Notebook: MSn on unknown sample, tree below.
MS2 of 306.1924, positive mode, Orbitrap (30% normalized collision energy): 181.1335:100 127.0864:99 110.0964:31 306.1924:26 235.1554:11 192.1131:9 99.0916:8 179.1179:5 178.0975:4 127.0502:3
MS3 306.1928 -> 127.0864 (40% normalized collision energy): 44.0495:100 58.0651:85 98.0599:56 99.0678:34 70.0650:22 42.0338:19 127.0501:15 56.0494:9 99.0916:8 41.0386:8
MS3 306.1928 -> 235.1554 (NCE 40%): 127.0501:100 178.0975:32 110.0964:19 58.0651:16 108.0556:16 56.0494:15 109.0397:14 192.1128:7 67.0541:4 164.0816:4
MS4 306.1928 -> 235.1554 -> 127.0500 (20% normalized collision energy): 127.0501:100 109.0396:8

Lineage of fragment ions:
C15H24N5O2+ -(C9H13N3O)-> C6H11N2O+
C15H24N5O2+ -(C3H5NO)-> C12H19N4O+
What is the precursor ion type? [M+H]+. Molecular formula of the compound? C15H23N5O2. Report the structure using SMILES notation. Cn1cnc(C(=O)NC2CCN(C3CCN(C)C3=O)CC2)c1.
